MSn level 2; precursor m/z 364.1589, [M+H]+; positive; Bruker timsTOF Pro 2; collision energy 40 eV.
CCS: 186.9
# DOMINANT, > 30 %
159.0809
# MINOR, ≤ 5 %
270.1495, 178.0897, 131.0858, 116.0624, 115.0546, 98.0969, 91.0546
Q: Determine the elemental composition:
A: C19H25NO4S
Q: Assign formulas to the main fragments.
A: 270.1495 C17H20NO2+; 159.0809 C11H11O+; 131.0858 C10H11+
Q: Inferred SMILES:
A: C(C(=O)N(CCC)C1CCS(=O)(=O)C1)c1coc2c(C)c(C)ccc12
